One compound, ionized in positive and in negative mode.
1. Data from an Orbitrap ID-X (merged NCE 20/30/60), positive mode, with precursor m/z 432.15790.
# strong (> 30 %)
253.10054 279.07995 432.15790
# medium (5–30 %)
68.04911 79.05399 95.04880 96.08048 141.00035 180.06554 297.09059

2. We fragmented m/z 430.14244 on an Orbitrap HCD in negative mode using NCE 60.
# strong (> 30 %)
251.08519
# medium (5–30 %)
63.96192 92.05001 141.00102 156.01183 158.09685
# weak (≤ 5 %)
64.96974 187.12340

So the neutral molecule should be 431.1506 from 432.15790 as [M+H]+, 431.1497 from 430.14244 as [M-H]-.
What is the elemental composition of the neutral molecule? C21H25N3O5S
Interpreted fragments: from the [M+H]+ precursor, 279.07995 C13H15N2O3S+; 253.10054 C12H17N2O2S+; 95.04880 C6H7O+; 79.05399 C6H7+; 68.04911 C4H6N+
Which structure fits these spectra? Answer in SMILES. COc1cc(NC(=O)N2CC3CC2CC3NS(=O)(=O)c2ccccc2)cc(OC)c1
